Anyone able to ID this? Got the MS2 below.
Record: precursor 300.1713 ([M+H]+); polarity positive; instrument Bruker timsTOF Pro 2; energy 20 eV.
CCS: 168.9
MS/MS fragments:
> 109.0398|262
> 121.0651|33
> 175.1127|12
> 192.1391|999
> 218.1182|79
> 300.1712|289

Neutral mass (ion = [M+H]+): 300.1713 - 1.0073 = 299.1640 Da.
Taking C17H21N3O2 from the 22 candidates at 10 ppm (+2.2 ppm error, RDBE 9).
MS2 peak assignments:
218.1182 C13H16NO2+, loss of C4H6N2
192.1391 C12H18NO+, loss of C5H4N2O
121.0651 C8H9O+, loss of C9H13N3O
109.0398 C5H5N2O+, loss of C12H17NO
Fragment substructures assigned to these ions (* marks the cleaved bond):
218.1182 *C(=O)N1CCCC1Cc1ccccc1OC
192.1391 *N1CCCC1Cc1ccccc1OC
121.0651 *Cc1ccccc1OC
109.0398 *C(=O)c1cn[nH]c1C
The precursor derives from 4-{2-[(2-methoxyphenyl)methyl]pyrrolidine-1-carbonyl}-5-methyl-1H-pyrazole (C17H21N3O2), SMILES COc1ccccc1CC1CCCN1C(=O)c1cn[nH]c1C.
